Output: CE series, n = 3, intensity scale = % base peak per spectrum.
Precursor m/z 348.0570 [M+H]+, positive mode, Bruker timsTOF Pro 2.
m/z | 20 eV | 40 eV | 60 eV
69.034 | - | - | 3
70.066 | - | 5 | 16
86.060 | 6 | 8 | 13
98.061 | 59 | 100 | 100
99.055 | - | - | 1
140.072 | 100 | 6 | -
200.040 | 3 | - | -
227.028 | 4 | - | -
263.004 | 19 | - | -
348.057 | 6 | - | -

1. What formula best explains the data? C16H14ClN3O2S
2. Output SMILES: O=C1CCCN1CCc1nc(-c2sc3ccccc3c2Cl)no1
